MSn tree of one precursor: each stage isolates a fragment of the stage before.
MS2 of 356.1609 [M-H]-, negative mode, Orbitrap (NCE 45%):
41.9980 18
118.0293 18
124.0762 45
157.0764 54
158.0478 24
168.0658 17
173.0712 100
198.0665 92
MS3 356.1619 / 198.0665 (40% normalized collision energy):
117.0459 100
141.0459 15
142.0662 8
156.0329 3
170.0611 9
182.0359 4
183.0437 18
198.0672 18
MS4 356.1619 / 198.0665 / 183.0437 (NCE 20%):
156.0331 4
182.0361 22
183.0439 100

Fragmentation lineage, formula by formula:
C19H22N3O4-, minus C8H14O3 gives C11H8N3O-, minus CH3 gives C10H5N3O-
Which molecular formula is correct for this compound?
C19H23N3O4
Putative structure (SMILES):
COc1ccccc1-c1nn(C)cc1C(=O)NC1CCC(C(=O)O)CC1
